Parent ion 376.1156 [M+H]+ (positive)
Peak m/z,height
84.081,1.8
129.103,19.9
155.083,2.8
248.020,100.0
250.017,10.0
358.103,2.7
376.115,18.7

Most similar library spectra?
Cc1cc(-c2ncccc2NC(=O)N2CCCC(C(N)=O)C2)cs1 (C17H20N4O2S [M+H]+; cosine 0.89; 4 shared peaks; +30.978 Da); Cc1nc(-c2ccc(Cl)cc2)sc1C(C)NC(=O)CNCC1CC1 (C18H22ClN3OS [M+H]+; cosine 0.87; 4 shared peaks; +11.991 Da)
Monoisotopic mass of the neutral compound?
375.1075
Anyone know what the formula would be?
C18H21N3O2S2
Which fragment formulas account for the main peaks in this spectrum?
248.020 C12H10NOS2+; 129.103 C6H13N2O+
Proposed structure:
n1(-c2sc3c(c2C(=O)NC2CCCCNC2=O)CCSC3)cccc1
Instrument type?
Bruker timsTOF Pro 2
CE:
20 eV
Collision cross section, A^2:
186.4
